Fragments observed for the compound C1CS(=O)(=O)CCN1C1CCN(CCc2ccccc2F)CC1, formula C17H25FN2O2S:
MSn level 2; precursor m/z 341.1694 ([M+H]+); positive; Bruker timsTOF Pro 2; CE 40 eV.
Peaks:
Mass	int
341.169	5
206.134	100
152.087	12
150.072	3
138.071	2
123.061	91
103.054	17
77.038	2
Ion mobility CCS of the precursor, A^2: 175.4
